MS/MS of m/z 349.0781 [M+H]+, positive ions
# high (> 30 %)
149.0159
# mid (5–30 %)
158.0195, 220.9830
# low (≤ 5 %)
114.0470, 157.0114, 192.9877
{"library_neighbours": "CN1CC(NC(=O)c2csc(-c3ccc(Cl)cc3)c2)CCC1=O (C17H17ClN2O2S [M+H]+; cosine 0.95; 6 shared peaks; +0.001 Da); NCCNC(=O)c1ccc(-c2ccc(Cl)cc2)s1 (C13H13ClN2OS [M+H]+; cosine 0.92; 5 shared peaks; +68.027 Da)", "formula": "C17H17ClN2O2S", "precursor_ion": "C17H18ClN2O2S+", "fragments": "220.9830 C11H6ClOS+, 192.9877 C10H6ClS+, 158.0195 C10H6S+", "smiles": "CCN(C(=O)c1csc(-c2ccc(Cl)cc2)c1)C1CCNC1=O", "instrument": "Bruker timsTOF Pro 2", "collision_energy": "60 eV", "ccs": "185.7"}
